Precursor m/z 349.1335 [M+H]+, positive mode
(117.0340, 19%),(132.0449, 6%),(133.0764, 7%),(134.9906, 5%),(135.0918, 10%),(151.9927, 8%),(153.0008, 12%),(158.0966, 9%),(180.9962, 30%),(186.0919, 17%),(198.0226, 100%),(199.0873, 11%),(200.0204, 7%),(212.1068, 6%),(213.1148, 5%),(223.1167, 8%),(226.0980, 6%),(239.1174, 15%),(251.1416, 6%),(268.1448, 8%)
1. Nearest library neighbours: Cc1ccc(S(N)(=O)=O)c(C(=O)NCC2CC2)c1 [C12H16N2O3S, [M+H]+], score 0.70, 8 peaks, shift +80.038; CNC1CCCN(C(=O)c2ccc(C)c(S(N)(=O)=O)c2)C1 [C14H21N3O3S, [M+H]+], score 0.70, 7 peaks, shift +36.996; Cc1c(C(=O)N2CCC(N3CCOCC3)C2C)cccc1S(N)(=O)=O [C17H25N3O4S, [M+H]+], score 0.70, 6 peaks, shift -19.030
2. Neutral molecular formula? C16H20N4O3S
3. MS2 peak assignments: 268.1448 C16H18N3O+, 198.0226 C8H8NO3S+, 186.0919 C12H12NO+, 180.9962 C8H5O3S+, 158.0966 C11H12N+, 153.0008 C7H5O2S+, 135.0918 C8H11N2+, 117.0340 C8H5O+
4. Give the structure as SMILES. Cc1ccc(C(=O)N2CCCC2c2cnn(C)c2)cc1S(N)(=O)=O
5. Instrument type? Bruker timsTOF Pro 2
6. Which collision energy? 40 eV
7. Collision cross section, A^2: 173.9
